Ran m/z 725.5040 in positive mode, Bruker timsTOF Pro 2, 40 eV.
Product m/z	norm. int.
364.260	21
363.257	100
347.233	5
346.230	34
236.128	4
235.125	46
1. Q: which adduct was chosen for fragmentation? [2M+H]+
2. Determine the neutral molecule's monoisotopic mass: 362.2482
3. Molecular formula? C20H31FN4O
4. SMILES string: CCN1CCN(c2ccc(C(=O)N(C)C3CCC(N)CC3)cc2F)CC1
